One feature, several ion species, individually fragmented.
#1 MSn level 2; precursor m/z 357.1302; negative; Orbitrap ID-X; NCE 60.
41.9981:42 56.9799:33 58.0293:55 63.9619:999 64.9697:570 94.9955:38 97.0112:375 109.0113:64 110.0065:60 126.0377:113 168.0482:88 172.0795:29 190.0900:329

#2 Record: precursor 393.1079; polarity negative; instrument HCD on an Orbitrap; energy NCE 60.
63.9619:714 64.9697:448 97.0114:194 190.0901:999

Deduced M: 358.1375 from 357.1302 as [M-H]-; 358.1385 from 393.1079 as [M+Cl]-.
Which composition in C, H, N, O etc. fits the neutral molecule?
C16H26N2O3S2
Annotate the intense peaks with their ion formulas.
from the [M+Cl]- precursor, 190.0901 C8H16NO2S-, 97.0114 C5H5S-, 64.9697 HO2S-, 63.9619 O2S-
Putative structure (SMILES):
CC(=O)NCCc1ccc(S(=O)(=O)NC2CCCCCCC2)s1
